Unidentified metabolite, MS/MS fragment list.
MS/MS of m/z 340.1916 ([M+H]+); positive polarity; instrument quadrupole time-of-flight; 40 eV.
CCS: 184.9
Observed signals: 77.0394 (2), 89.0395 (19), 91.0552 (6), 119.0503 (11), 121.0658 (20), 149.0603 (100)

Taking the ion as [M+H]+, the neutral mass is 340.1916 - 1.0073 = 339.1843 Da.
Of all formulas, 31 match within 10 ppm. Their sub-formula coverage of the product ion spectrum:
C14H25N7OS +0.6 ppm, 100%
C18H26FNO4 -0.8 ppm, 100%
C21H25NO3 +2.6 ppm, 100%
C16H26ClN5O +5.1 ppm, 100%
Parsimony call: C21H25NO3 (+2.6 ppm, RDBE 10) beats C14H25N7OS, which covers the fragments equally but needs more heteroatom kinds.
Candidate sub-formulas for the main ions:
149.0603 C9H9O2+, loss of C12H17NO
121.0658 C8H9O+, loss of C13H17NO2
119.0503 C8H7O+, loss of C13H19NO2
91.0552 C7H7+, loss of C14H19NO3; benzyl/tropylium
89.0395 C7H5+, loss of C14H21NO3
For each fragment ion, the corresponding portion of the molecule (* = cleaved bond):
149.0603 *C(=O)c1cccc(COC)c1
121.0658 *c1cccc(COC)c1
119.0503 *c1cccc(COC)c1
In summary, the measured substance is C(=O)(c1cccc(COC)c1)N1CCC(c2ccccc2)C(CO)C1, of composition C21H25NO3.
